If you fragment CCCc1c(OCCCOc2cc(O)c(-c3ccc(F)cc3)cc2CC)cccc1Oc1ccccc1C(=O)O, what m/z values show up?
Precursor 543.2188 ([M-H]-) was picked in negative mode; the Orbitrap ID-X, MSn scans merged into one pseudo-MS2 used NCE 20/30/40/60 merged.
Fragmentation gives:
93.0345 55
151.0762 3
198.0682 4
199.0925 3
215.0509 23
227.1072 100
231.0821 6
243.0819 24
271.1130 25
423.1962 12
499.2276 12
543.2174 38
